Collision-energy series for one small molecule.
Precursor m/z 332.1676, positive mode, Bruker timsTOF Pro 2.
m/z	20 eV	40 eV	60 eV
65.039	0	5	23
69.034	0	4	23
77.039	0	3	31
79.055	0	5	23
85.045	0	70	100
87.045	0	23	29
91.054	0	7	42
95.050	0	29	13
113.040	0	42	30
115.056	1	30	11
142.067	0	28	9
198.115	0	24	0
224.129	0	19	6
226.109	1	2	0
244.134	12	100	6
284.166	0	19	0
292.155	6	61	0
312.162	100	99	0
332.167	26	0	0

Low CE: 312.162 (C16H23FNO4+) most intense. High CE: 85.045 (C5H6F+) most intense.
ADDUCT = [M+H]+
FORMULA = C16H23F2NO4
SMILES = CC(F)(F)C1(C(=O)N2CCC(C3CCC(C(=O)O)O3)CC2)CC1
